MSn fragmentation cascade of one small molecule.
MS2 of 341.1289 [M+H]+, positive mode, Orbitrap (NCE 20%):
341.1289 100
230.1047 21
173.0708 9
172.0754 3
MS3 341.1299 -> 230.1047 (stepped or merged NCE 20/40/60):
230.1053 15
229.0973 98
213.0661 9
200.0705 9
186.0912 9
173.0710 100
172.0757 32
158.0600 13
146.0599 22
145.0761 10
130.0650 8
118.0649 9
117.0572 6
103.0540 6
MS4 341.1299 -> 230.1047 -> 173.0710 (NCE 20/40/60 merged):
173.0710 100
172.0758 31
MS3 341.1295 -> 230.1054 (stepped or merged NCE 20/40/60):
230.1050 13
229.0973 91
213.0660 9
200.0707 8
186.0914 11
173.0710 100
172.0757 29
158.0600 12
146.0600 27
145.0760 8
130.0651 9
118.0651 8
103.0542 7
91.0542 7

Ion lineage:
C19H18FN2O3+ -(C6H4FO)-> C13H14N2O2+ -(C3H5O)-> C10H9N2O+
1. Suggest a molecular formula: C19H17FN2O3
2. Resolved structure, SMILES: CC(Oc1ccccc1F)C(=O)NCc1cncc(-c2ccco2)c1
